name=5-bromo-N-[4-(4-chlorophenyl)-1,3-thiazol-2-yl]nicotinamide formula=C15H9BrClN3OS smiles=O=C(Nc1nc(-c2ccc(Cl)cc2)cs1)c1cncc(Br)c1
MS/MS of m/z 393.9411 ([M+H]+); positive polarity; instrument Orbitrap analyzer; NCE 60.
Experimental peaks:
(155.9446,67) C5H3BrN+;(173.9546,100);(183.9396,93) C6H3BrNO+
